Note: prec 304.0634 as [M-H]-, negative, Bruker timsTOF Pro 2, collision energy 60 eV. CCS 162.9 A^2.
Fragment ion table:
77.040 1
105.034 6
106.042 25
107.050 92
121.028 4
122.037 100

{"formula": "C15H15NO4S", "smiles": "Cc1ccc(O)c(S(=O)(=O)N2CCOc3ccccc32)c1"}
